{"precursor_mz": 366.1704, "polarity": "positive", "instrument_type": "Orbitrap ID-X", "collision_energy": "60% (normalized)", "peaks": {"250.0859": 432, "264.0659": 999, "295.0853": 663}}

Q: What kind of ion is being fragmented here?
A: [M+H-H2O]+
Q: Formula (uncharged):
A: C22H25NO5
Q: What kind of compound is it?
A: Organoheterocyclic compounds > Quinolines and derivatives > Phenylquinolines
Q: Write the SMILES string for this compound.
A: COc1ccc(C2(O)c3c(ccc(CC=C(C)C)c3O)NC(=O)C2OC)cc1
Q: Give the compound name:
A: peniprequinolone
